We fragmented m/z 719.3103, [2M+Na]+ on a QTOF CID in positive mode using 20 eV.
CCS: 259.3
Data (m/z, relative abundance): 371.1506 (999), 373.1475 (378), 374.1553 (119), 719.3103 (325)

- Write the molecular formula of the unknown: C19H25ClN2O2
